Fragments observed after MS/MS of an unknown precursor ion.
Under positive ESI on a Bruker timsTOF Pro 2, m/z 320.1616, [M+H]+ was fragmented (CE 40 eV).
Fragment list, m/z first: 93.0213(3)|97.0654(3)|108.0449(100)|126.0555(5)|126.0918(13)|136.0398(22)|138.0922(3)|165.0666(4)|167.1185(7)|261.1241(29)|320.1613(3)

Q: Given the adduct [M+H]+, what is the neutral mass? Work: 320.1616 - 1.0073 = 319.1543 Da.
Accurate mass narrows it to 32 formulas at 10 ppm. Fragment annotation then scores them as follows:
C16H21N3O4 +3.5 ppm, 100%
C11H22ClN7O2 +6.2 ppm, 86%
C10H22N7O3P +6.7 ppm, 100%
C9H18FN9O3 +8.3 ppm, 100%
Result: C16H21N3O4 (+3.5 ppm, RDBE 8). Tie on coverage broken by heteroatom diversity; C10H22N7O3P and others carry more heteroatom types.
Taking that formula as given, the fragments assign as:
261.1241 C14H17N2O3+, loss of C2H5NO
167.1185 C9H15N2O+, loss of C7H7NO3
136.0398 C7H6NO2+, loss of C9H16N2O2
126.0918 C7H12NO+, loss of C9H10N2O3
108.0449 C6H6NO+, loss of C10H16N2O3
Answer: C16H21N3O4, CNC(=O)C12CCOCC1CN(C(=O)c1cc(OC)ccn1)C2
